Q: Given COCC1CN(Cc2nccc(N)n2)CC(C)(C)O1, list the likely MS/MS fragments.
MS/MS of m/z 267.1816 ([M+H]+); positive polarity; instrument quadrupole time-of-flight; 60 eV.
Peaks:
strong (>30%): 109.0640 [C7H9O+]
medium (5-30%): 69.0456 81.0455 [C4H5N2+] 84.0817 [C5H10N+] 96.0564 [C4H6N3+] 98.0970 [C6H12N+] 108.0566 [C5H6N3+] 137.0825 [C6H9N4+]
weak (<5%): 135.0668 [C6H7N4+] 146.0719 [C8H8N3+]
